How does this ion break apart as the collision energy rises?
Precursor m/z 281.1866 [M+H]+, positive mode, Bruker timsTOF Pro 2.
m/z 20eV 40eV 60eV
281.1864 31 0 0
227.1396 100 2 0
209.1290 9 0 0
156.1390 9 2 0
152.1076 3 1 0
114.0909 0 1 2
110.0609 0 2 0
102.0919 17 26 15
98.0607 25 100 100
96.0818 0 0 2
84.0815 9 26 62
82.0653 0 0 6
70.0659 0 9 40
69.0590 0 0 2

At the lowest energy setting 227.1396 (C11H19N2O3+) is the base peak; at the highest, 98.0607 (C5H8NO+) is.
Molecular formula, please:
C15H24N2O3
Candidate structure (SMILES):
O=C1CCCC(C(=O)N2CCC(OCC3CC3)CC2)N1
Putative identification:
(6R)-6-[4-(cyclopropylmethoxy)piperidine-1-carbonyl]piperidin-2-one
